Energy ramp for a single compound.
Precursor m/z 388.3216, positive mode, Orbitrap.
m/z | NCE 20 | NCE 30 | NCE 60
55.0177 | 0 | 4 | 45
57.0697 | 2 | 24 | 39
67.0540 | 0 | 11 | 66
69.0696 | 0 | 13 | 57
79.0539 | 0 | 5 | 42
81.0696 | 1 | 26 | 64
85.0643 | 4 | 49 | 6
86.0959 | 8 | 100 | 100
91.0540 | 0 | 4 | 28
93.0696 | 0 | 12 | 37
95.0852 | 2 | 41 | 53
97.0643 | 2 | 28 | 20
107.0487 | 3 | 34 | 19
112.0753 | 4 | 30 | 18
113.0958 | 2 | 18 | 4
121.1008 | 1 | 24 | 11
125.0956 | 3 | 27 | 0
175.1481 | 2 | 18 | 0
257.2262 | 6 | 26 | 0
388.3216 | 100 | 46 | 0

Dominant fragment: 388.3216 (C25H42NO2+) at low energy, 86.0959 (C5H12N+) at high energy.
Question: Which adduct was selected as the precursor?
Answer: [M+H-H2O]+
Question: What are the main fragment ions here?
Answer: 257.2262 C19H29+, 175.1481 C13H19+, 125.0956 C8H13O+, 121.1008 C9H13+, 113.0958 C7H13O+, 112.0753 C6H10NO+, 107.0487 C7H7O+, 97.0643 C6H9O+
Question: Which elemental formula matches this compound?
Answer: C25H43NO3
Question: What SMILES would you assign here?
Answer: CCCCCC=CC(CCCCCCCC=CC=CC(=O)N1CCCCC1)OO
